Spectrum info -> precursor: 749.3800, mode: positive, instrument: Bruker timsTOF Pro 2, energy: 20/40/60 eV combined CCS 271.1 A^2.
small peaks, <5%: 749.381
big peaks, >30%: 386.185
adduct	[2M+Na]+
formula	C22H25N3O2
